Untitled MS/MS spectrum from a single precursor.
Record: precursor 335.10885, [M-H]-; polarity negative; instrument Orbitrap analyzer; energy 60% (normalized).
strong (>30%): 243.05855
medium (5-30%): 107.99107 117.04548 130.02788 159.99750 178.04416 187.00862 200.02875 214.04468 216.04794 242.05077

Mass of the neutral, [M-H]- basis: 335.10885 + 1.0073 = 336.1161 Da
Formula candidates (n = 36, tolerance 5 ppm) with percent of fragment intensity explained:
C12H19F2N4O3P -0.5 ppm, 96%
C11H15F3N6O3 +1.1 ppm, 96%
C17H16N6S +1.2 ppm, 100%
C14H17FN6OS -2.2 ppm, 100%
C16H18ClFN4O +2.4 ppm, 96%
Parsimony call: C17H16N6S (+1.2 ppm, RDBE 13) beats C14H17FN6OS, which covers the fragments equally but needs more heteroatom kinds.
Can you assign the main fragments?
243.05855 C11H9N5S-, loss of C6H6N
242.05077 C11H8N5S-, loss of C6H7N
178.04416 C8H8N3S-, loss of C9H7N3
159.99750 C7H2N3S-, loss of C10H13N3
Rough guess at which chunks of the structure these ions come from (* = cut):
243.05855 *n1cc(Nc2nc(CC)nc3sccc23)cn1
242.05077 *n1cc(Nc2nc(CC)nc3sccc23)cn1
178.04416 *Nc1nc(CC)nc2sccc12
159.99750 *Cc1nc(N*)c2ccsc2n1
Spectrum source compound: CCc1nc(Nc2cnn(Cc3ccccn3)c2)c2ccsc2n1, C17H16N6S.
